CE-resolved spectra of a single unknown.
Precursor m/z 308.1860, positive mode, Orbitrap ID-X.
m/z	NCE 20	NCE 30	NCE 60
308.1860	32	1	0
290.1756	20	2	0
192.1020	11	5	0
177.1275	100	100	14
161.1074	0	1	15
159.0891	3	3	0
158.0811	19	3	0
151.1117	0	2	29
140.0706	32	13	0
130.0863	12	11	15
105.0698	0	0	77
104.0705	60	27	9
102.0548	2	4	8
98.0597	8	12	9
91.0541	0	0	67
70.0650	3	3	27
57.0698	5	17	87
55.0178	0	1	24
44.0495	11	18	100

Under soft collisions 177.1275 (C12H17O+) leads; under hard collisions 44.0495 (C2H6N+) leads.
ADDUCT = [M+H]+
FRAGMENTS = 290.1756 C17H24NO3+; 192.1020 C11H14NO2+; 177.1275 C12H17O+; 158.0811 C7H12NO3+; 151.1117 C10H15O+; 140.0706 C7H10NO2+; 130.0863 C6H12NO2+; 105.0698 C8H9+
FORMULA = C17H25NO4
SMILES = CC(Oc1cccc(C(C)(C)C)c1)C(=O)N(C)CCC(=O)O
